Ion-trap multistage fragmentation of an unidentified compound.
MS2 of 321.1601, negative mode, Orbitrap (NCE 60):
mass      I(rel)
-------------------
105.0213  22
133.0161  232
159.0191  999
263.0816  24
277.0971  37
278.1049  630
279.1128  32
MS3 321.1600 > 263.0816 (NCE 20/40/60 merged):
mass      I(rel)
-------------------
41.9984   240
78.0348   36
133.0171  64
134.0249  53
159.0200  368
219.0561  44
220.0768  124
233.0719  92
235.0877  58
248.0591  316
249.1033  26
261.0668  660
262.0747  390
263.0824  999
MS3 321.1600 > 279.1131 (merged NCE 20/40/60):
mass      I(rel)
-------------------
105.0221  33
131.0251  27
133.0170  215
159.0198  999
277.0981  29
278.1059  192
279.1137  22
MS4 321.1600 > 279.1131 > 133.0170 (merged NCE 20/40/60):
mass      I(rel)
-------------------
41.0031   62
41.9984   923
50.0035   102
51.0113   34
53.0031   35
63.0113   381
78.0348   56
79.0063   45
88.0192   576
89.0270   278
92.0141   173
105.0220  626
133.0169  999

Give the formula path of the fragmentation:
C20H21N2O2- -(C4H10)-> C16H11N2O2-
C20H21N2O2- -(C3H6)-> C17H15N2O2-
{"adduct": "[M-H]-", "formula": "C20H22N2O2", "smiles": "CC(C)c1ccc(-c2nc(=O)n(C(C)C)c3ccc(O)cc23)cc1"}
